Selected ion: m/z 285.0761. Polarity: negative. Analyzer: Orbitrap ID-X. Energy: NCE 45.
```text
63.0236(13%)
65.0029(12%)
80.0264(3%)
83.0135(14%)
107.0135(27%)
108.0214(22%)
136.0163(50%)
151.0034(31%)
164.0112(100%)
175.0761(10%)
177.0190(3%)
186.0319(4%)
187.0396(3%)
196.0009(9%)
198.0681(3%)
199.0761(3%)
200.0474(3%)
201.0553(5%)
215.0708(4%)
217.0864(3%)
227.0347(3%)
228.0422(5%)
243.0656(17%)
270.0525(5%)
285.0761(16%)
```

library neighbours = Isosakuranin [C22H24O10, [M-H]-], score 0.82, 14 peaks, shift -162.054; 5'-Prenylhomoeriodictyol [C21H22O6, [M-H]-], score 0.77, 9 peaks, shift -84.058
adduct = [M-H]-
candidate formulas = C16H14O5 (-2.6 ppm), C10H23O3PS2 (+2.6 ppm), C9H19FN2O3S2 (+4.4 ppm); 19 CHNOPSFCl formulas within 5 ppm
formula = C16H14O5
class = Flavonoids / O-methylated flavonoids
np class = Shikimates and Phenylpropanoids / Flavonoids
groups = ketone, phenol, methoxy, benzene ring
name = Isosakuranetin
smiles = COc1ccc(C2CC(=O)c3c(O)cc(O)cc3O2)cc1
reported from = Chromolaena odorata, Artemisia campestris, Populus tremuloides and 31 more
